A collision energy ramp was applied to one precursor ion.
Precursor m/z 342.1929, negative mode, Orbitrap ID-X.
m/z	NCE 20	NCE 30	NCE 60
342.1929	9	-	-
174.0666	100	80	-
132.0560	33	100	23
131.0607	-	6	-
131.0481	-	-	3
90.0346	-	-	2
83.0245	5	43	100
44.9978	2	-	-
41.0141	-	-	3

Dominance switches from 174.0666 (C9H8N3O-) to 83.0245 (C3H3N2O-) across the collision energy range.
{"adduct": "[M-H]-", "fragments": "174.0666 C9H8N3O-; 132.0560 C7H6N3-; 83.0245 C3H3N2O-", "formula": "C18H25N5O2", "smiles": "O=C(NCCC1CCN(C)CC1)Nc1cccc(-c2noc(C)n2)c1"}
